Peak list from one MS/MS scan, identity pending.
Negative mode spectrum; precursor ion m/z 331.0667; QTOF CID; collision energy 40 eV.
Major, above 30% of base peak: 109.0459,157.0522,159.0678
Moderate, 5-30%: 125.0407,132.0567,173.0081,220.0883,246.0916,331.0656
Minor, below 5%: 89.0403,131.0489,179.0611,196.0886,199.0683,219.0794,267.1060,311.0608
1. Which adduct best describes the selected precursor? [M-H]-
2. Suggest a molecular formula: C15H13FN4O2S
3. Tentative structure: Cc1ccc(F)c(S(=O)(=O)Nc2cccnc2-n2cccn2)c1
